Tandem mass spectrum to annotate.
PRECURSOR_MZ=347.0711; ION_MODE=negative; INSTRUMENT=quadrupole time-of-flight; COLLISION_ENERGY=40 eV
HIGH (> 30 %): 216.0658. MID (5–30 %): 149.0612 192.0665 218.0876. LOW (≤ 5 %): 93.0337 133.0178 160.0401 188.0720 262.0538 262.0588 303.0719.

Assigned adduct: [M-H]-. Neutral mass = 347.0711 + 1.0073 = 348.0784 Da.
Formula: C16H16N2O5S, +1.1 ppm, RDBE 10 (one of 116 candidates at 10 ppm).
Annotated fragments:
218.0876 C12H14N2S-, loss of C4HO5
192.0665 C10H10NO3-, loss of C6H5NO2S
149.0612 C9H9O2-, loss of C7H6N2O3S
133.0178 C7H3NO2-, loss of C9H12NO3S
Match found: C16H16N2O5S / O=C(NCCc1nc(C(=O)O)cs1)c1ccc2c(c1)OCCCO2
